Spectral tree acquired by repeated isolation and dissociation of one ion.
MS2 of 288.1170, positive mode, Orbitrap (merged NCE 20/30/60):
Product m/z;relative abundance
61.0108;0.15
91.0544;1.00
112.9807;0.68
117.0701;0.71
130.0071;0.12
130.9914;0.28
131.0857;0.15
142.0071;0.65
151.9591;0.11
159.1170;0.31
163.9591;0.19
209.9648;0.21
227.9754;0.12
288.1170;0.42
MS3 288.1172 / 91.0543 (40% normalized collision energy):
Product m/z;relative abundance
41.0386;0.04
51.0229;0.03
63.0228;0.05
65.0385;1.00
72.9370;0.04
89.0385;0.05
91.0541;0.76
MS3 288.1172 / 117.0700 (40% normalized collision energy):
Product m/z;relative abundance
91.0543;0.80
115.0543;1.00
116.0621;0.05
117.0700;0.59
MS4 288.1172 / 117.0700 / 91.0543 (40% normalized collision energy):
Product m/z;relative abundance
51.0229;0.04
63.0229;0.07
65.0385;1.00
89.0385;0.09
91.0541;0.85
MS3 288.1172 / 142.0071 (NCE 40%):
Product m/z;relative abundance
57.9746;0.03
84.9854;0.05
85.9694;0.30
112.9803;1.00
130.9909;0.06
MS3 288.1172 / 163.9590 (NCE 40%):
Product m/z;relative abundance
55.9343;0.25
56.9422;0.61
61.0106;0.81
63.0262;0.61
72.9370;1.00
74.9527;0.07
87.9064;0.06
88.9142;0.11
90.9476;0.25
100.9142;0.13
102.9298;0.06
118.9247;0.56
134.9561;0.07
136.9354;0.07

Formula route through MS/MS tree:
C15H18N3OS+, minus C8H11N3OS gives C7H7+
C15H18N3OS+, minus C6H9N3OS gives C9H9+, minus C2H2 gives C7H7+
C15H18N3OS+, minus C11H14 gives C4H4N3OS+
Ion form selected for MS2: [M+H]+
State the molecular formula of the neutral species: C15H17N3OS
Best-matching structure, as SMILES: O=C(c1cnsn1)N1CCCC1CCc1ccccc1
